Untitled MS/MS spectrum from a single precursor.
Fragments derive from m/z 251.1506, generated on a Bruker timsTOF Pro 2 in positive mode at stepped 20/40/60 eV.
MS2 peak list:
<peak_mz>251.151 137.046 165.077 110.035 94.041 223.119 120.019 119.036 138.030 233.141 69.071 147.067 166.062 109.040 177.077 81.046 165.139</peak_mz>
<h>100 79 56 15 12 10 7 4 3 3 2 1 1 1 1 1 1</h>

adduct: [M+H]+
formula: C12H18N4O2
smiles: CCn1ncc2c(=O)n(CCC(C)(C)O)cnc21
